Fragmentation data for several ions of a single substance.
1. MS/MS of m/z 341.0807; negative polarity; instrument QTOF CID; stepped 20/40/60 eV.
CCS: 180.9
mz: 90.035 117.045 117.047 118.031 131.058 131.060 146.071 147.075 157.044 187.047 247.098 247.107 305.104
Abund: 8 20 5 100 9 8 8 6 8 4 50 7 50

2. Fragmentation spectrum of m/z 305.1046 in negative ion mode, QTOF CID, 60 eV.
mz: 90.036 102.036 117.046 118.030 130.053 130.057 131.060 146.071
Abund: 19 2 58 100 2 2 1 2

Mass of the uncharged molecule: 306.1113 from 341.0807 as [M+Cl]-, 306.1119 from 305.1046 as [M-H]-.
Question: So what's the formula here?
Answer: C17H14N4O2
Question: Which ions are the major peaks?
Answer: from the [M+Cl]- precursor, 305.104 C17H13N4O2-, 146.071 C8H8N3-, 131.060 C8H7N2-, 118.031 C7H4NO-, 117.045 C7H5N2-
Question: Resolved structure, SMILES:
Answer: c1cccc2nc(CNC(=O)COc3ccc(C#N)cc3)[nH]c12
Question: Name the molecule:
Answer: N-[(1H-1,3-benzodiazol-2-yl)methyl]-2-(4-cyanophenoxy)acetamide
